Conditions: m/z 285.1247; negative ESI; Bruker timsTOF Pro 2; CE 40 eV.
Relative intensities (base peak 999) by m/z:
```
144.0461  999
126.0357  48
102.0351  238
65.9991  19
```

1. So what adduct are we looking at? [M-H]-
2. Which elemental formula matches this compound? C16H18N2O3
3. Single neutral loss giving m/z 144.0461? C7H11NO2
4. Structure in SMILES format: CC1(C(=O)O)CCCN1Cc1cc(-c2ccccc2)on1
